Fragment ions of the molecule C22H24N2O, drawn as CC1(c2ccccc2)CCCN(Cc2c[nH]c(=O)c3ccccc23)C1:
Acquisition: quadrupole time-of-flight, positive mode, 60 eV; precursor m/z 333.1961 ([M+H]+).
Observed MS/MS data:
```text
[77.039,14] <C6H5+>
[79.054,3] <C6H7+>
[81.070,6] <C6H9+>
[91.054,100] <C7H7+>
[103.054,55] <C8H7+>
[105.070,20] <C8H9+>
[115.054,4] <C9H7+>
[117.070,19] <C9H9+>
[130.065,52] <C9H8N+>
[131.050,52]
[140.050,2] <C10H6N+>
[158.061,62] <C10H8NO+>
[176.143,2] <C12H18N+>
```
Ion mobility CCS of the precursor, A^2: 176.3
